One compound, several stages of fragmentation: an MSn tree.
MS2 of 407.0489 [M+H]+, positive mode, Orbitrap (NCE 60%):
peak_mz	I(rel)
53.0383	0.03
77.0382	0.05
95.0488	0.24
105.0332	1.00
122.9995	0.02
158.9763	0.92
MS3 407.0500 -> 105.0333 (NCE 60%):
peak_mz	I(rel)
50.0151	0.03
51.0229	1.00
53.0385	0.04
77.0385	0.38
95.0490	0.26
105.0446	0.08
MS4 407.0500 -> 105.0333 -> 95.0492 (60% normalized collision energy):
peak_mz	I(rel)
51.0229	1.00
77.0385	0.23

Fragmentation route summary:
C18H17Cl2N4OS+ -(C11H12Cl2N4S)-> C7H5O+
1. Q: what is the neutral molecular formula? C18H16Cl2N4OS
2. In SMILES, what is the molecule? Cn1c(CNC(=O)c2ccccc2)nnc1SCc1ccc(Cl)c(Cl)c1
